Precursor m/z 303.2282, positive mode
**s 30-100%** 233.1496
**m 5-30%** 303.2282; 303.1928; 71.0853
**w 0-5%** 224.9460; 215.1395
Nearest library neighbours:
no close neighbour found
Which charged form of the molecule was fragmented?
[M+H]+
Formulas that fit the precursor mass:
C15H30N2O4 (+1.2 ppm), C16H26N6 (-3.2 ppm), C18H29F3 (-4.0 ppm)
Molecular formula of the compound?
C15H30N2O4
Identify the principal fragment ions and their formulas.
233.1496 C10H21N2O4+; 71.0853 C5H11+
Key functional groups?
alcohol, tertiary amine, carbamate, piperazine
Which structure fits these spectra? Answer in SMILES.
CCOC(=O)N1CCN(CC(O)COC(C)(C)CC)CC1
Instrument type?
Orbitrap ID-X
Which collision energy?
20% (normalized)
